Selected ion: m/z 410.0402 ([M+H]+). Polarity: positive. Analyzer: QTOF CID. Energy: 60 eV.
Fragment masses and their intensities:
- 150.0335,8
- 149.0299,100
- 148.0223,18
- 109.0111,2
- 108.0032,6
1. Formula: C17H16ClN3O3S2
2. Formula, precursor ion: C17H17ClN3O3S2+
3. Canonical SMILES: n1c(C)sc2cc(S(=O)(=O)N(C)CC(=O)Nc3cccc(Cl)c3)ccc12
